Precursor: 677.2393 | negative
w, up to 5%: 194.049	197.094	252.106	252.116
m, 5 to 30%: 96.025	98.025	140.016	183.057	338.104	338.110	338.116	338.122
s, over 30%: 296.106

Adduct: [2M-H]-
Formula: C15H18FN3O5
Smiles: CC(=O)N(CC(=O)O)CC1CN(C(=O)c2cncc(F)c2)CCO1
Instrument: Bruker timsTOF Pro 2
Collision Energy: 60 eV
Ccs: 242.8
